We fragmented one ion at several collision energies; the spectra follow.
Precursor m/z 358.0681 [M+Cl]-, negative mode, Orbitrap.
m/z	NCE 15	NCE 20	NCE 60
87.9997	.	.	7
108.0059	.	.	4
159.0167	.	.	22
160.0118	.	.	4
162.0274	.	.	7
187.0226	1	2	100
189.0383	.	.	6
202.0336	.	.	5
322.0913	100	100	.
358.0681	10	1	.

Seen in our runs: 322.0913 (C14H11F3N5O-) tops the low-energy scan, 187.0226 (C6H2F3N4-) tops the high-energy scan.
What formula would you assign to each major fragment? 322.0913 C14H11F3N5O-; 187.0226 C6H2F3N4-. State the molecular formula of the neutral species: C14H12F3N5O. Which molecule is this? 1-phenyl-2-{[3-(trifluoromethyl)-[1,2,4]triazolo[4,3-b]pyridazin-6-yl]amino}ethan-1-ol. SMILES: OC(CNc1ccc2nnc(C(F)(F)F)n2n1)c1ccccc1.
